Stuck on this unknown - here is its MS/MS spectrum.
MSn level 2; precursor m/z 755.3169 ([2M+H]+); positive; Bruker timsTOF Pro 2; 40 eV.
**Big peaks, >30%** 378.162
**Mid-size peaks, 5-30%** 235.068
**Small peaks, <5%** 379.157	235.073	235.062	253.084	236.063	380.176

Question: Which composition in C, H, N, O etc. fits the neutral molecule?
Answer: C19H21F2N3O3
Question: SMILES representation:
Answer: Cc1nn(-c2ccc(F)cc2F)c(C)c1C(=O)OCC(=O)NC1CCCC1
